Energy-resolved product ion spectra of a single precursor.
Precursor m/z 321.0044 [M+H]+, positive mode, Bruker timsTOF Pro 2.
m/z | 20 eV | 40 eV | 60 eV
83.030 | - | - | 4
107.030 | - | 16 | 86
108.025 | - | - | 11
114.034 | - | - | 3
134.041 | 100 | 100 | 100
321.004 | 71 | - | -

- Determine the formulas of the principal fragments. 134.041 C8H5FN+; 107.030 C7H4F+
- What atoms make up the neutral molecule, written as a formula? C14H10BrFN2O
- Annotation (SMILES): Cc1cc(Br)cn(Cc2ccc(C#N)cc2F)c1=O
- Identify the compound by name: 4-[(5-bromo-3-methyl-2-oxo-1,2-dihydropyridin-1-yl)methyl]-3-fluorobenzonitrile
